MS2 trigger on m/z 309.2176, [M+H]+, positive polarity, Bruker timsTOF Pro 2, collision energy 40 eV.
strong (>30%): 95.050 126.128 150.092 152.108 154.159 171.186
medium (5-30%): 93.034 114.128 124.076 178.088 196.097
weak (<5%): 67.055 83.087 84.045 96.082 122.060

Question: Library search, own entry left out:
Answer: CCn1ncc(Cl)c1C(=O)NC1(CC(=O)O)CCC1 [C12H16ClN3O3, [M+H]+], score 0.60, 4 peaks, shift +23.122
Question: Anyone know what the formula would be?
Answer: C17H28N2O3
Question: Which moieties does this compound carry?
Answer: carboxylic acid, amide, tertiary amine, piperidine
Question: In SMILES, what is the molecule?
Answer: CC1CC(C)CN(CCCNC(=O)C2(C(=O)O)CC=CC2)C1
